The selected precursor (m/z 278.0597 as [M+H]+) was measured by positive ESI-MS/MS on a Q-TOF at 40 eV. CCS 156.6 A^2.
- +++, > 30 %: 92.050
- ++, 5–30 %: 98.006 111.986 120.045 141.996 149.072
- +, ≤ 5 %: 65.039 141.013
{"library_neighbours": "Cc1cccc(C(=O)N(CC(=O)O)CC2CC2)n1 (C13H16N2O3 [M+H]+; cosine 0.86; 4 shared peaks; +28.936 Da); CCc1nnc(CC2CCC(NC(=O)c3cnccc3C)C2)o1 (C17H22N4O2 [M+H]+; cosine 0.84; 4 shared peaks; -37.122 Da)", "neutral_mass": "277.0521", "formula": "C12H11N3O3S", "fragments": "141.996 C5H4NO2S+; 120.045 C7H6NO+; 111.986 C4H2NOS+; 98.006 C4H4NS+; 92.050 C6H6N+", "smiles": "c1ccc(C)nc1C(=O)NCc1nc(C(=O)O)cs1"}
